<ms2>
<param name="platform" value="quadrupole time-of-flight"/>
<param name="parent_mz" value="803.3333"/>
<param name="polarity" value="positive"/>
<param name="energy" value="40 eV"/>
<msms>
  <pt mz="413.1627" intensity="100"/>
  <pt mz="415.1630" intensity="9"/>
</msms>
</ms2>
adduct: [2M+Na]+
formula: C19H26N4O3S
